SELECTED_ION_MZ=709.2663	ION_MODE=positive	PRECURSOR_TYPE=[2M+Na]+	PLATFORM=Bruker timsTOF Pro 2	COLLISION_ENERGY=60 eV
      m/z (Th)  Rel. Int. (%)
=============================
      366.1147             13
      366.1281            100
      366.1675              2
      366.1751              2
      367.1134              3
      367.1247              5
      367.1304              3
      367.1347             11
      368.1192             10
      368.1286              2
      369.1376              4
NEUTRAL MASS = 343.1388
FORMULA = C15H25N3O2S2
PRECURSOR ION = C30H50N6NaO4S4+
FRAGMENTS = 366.1281 C15H25N3NaO2S2+
